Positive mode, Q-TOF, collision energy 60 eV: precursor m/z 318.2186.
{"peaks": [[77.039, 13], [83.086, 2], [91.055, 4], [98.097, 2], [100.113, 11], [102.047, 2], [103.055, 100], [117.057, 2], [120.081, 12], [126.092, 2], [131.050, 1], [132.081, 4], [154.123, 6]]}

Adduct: [M+H]+
Neutral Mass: 317.2103
Formula: C18H27N3O2
Diagnostic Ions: 77.039 = phenyl
Groups: amide, primary amine, benzene ring, piperidine
Smiles: CC1CCCN(C(=O)CCNC(=O)C(C)(N)c2ccccc2)C1
